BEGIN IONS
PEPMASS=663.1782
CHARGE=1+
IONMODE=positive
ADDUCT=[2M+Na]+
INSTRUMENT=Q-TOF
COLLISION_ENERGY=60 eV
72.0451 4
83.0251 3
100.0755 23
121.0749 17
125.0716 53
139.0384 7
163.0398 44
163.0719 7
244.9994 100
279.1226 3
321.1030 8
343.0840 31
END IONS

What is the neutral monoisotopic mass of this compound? 320.0943. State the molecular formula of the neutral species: C14H16N4O3S. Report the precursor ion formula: C28H32N8NaO6S2+. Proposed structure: Cc1cccc(S(=O)(=O)Nc2nnc(CC(C)C)o2)c1C#N.
